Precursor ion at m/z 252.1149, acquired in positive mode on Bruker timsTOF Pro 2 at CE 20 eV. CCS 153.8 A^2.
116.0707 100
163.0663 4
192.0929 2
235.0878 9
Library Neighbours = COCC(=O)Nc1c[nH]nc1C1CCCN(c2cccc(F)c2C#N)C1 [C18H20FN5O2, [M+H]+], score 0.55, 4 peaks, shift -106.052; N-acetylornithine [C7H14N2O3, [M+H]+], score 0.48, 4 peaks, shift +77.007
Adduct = [M+H]+
Candidate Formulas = C13H18NO2P (+0.4 ppm), C12H14FN3O2 (+2.5 ppm), C7H15ClFN7 (+5.9 ppm), C7H14F5N3O (+7.6 ppm), C7H17N5O3S (+9.6 ppm); 11 CHNOPSFCl formulas within 10 ppm
Formula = C12H14FN3O2
Fragments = 235.0878 C12H12FN2O2+; 163.0663 C9H8FN2+; 116.0707 C5H10NO2+
Rdbe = 7
Smiles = COCC(=O)NCCNc1cccc(F)c1C#N
